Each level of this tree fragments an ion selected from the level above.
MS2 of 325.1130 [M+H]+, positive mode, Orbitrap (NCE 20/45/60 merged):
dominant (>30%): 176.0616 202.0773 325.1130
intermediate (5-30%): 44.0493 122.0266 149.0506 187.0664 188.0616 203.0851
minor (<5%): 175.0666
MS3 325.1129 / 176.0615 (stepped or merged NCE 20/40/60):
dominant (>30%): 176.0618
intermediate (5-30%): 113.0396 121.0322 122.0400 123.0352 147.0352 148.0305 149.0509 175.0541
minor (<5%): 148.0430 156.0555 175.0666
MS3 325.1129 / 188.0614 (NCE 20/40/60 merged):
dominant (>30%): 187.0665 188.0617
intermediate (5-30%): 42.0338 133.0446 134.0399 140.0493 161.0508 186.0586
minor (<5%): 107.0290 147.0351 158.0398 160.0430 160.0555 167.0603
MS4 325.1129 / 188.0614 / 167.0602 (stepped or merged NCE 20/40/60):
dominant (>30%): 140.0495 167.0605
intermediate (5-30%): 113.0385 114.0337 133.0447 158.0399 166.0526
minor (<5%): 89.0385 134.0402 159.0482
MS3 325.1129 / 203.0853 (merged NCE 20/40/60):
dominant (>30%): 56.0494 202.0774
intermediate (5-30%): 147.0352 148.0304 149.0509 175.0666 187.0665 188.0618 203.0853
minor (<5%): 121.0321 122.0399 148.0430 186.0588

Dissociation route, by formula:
C14H18FN4O2S+, minus C5H11NO2S gives C9H7FN3+
C14H18FN4O2S+, minus C4H11NO2S gives C10H7FN3+
So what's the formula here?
C14H17FN4O2S
In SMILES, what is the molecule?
CN(CC1CN(c2ncnc3cc(F)ccc23)C1)S(C)(=O)=O
